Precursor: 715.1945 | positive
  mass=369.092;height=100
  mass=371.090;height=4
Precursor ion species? [2M+Na]+
Which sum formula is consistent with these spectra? C14H22N2O4S2
Which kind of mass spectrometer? Bruker timsTOF Pro 2
Collision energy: stepped 20/40/60 eV
CCS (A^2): 259.3
